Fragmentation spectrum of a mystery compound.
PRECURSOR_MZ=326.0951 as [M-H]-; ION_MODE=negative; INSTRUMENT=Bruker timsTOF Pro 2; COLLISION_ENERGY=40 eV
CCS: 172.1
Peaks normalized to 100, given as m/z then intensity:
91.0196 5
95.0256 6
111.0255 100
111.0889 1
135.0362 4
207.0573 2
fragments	111.0255 C6H4FO-
formula	C17H14FN3O3
groups	amide, benzene ring, aryl fluoride
smiles	CC(Oc1ccc(F)cc1)C(=O)Nc1nonc1-c1ccccc1
